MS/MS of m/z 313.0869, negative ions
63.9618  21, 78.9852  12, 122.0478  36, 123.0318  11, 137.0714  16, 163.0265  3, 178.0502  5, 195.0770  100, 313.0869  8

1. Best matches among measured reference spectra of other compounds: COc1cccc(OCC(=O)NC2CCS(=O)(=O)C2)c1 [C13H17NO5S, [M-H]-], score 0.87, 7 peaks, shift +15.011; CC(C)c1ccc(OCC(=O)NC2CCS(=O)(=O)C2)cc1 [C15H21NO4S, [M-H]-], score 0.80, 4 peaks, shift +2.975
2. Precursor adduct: [M-H]-
3. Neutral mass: 314.0936
4. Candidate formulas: C13H24ClFOS2 (+0.2 ppm), C13H18N2O5S (+1.7 ppm), C11H20F2N2O2S2 (+2.4 ppm); 33 CHNOPSFCl formulas within 5 ppm
5. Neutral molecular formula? C13H18N2O5S
6. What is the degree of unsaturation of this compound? 6
7. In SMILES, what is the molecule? COc1cn(CC(=O)NC2CCS(=O)(=O)C2)c(C)cc1=O
8. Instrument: Orbitrap ID-X
9. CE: NCE 15/20/60 merged
